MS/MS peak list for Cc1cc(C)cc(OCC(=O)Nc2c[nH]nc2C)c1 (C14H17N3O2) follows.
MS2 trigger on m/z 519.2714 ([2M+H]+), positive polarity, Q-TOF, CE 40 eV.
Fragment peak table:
M/Z	Rel. Int.
81.0468	5
105.0725	5
110.0710	41
111.0558	4
135.0816	19
138.0648	7
163.0759	3
260.1413	100
